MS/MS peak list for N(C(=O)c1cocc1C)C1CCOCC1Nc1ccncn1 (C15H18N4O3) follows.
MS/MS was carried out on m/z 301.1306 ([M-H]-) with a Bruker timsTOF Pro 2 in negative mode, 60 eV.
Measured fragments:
67.0296,0.04
81.0347,0.84
93.0458,0.26
94.0411,1.00
104.0387,0.03
108.0561,0.02
120.0568,0.04
144.0547,0.04
146.0792,0.02
150.0559,0.04
176.0824,0.03
Collision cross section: 170.9
